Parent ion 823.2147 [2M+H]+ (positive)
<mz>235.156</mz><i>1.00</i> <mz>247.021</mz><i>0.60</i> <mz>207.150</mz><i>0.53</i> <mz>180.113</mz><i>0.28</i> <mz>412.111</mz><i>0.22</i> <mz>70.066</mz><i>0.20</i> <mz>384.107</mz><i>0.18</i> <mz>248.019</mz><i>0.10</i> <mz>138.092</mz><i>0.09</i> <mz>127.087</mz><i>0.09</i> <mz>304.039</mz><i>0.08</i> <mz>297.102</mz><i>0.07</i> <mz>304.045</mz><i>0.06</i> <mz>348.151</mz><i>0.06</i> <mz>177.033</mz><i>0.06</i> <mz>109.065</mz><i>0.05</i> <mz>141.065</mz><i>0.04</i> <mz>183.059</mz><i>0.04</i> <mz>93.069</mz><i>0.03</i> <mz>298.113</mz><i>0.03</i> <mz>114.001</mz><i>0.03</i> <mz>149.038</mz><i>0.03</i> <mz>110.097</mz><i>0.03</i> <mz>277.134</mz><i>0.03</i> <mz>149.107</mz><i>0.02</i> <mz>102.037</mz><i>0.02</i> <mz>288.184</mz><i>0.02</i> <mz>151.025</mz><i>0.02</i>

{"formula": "C16H21N5O4S2", "diagnostic_ions": "70.066 = pyrrolinium (proline/pyrrolidine immonium)", "smiles": "C#CCCC1(CCNC(=O)C2CCCN2S(=O)(=O)c2sc(=O)[nH]c2C)N=N1", "instrument": "Bruker timsTOF Pro 2", "collision_energy": "40 eV", "ccs": "264.4"}
